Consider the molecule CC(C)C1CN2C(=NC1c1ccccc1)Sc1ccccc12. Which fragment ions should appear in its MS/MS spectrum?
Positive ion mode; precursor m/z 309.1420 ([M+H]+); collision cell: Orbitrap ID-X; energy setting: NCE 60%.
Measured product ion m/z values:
minor [below 5%]: 109.011
intermediate [5-30%]: 91.054	115.054	212.053
dominant [above 30% of base peak]: 117.070	136.021	163.032	239.064
